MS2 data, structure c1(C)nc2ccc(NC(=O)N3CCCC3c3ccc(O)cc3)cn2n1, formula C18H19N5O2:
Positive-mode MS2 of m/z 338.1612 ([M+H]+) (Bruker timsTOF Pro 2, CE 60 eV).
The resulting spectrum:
79.0298  2 [C4H3N2+], 91.0298  4 [C5H3N2+], 106.0405  13, 107.0246  12, 107.0488  4 [C7H7O+], 119.0248  16, 132.0569  3 [C7H6N3+], 134.0358  14, 148.0516  2, 175.0620  100 [C8H7N4O+]
